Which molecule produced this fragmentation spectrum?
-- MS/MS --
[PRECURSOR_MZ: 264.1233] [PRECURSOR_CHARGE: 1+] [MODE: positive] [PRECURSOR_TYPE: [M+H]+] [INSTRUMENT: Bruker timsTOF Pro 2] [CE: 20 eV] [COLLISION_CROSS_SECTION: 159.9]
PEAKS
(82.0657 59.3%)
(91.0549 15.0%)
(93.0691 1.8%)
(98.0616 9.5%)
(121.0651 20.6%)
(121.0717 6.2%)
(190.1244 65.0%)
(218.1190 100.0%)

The [M+H]+ assignment implies a neutral mass of 264.1233 - 1.0073 = 263.1160 Da.
Neutral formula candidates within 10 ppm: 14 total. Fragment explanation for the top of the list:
C14H17NO4 +1.0 ppm, 98%
C7H17N7O2S -1.6 ppm, 100%
C8H18N5O3P +4.9 ppm, 100%
C7H14FN7O3 +6.9 ppm, 100%
Tie-break: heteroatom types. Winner C14H17NO4 (+1.0 ppm, RDBE 7); runner-up C7H17N7O2S needs more element kinds.
Top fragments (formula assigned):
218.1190 C13H16NO2+, loss of formic acid (or H2O + CO) (CH2O2)
190.1244 C12H16NO+, loss of C2H2O3
121.0651 C8H9O+, loss of C6H9NO3
91.0549 C7H7+, loss of C7H11NO4
82.0657 C5H8N+, loss of C9H10O4
Interpreted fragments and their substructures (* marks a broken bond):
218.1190 *C1(NC(=O)COc2ccccc2C)CCC1
121.0651 *COc1ccccc1C
91.0549 *c1ccccc1C
All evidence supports C14H17NO4 with the connectivity Cc1ccccc1OCC(=O)NC1(C(=O)O)CCC1.
